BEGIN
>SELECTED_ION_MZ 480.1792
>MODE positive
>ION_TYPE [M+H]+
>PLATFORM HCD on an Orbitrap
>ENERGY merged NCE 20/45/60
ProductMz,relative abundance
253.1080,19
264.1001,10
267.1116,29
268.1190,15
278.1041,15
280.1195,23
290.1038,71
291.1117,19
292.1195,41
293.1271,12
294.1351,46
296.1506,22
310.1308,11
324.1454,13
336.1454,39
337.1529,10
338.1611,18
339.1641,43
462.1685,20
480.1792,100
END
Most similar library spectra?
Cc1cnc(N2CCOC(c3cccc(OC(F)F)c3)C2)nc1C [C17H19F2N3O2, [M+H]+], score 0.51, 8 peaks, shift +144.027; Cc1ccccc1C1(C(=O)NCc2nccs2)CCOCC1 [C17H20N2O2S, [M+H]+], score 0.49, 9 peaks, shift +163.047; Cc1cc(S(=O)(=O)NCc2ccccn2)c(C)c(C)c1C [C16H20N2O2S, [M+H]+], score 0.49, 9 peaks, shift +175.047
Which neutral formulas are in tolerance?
C20H31FNO9P (-0.3 ppm), C25H26ClN5O3 (-1.0 ppm), C25H28F3NO3S (-4.7 ppm); 134 CHNOPSFCl formulas within 5 ppm
Neutral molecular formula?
C25H26ClN5O3
What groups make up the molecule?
alcohol, aniline nitrogen, benzene ring, pyridine, morpholine, imidazole, aryl chloride
Best-matching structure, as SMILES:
Cc1cc(N2CCOCC2)cc2[nH]c(-c3c(NCC(O)c4cccc(Cl)c4)cc[nH]c3=O)nc12
